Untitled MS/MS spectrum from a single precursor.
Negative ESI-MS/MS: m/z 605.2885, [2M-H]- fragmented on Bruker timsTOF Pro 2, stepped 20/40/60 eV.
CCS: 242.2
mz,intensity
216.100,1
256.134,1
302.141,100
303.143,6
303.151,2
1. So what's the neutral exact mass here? 303.1471
2. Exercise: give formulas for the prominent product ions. 302.141 C17H20NO4-
3. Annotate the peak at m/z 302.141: C17H20NO4-
4. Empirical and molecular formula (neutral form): C17H21NO4
5. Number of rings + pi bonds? 8
6. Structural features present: carboxylic acid, amide, benzene ring
7. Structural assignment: CC(Cc1ccc(NC(=O)C2CC3CCC2O3)cc1)C(=O)O
